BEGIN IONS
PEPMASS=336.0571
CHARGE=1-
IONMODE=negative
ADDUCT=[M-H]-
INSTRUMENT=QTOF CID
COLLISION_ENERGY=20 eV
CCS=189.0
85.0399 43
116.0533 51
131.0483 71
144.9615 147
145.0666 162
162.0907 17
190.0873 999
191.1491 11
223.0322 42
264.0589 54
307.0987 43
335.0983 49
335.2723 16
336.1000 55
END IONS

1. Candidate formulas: C17H17Cl2NO2 (+2.2 ppm), C13H10ClF2N7 (-3.1 ppm), C8H16ClN9S2 (-4.4 ppm), C14H13FN3O4P (+4.8 ppm); 94 CHNOPSFCl formulas within 10 ppm
2. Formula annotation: C17H17Cl2NO2
3. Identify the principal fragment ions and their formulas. 264.0589 C17H11ClN-, 190.0873 C11H12NO2-, 145.0666 C10H9O-, 144.9615 C6H3Cl2-
4. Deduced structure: O=C(NCC(O)CCc1ccccc1)c1c(Cl)cccc1Cl
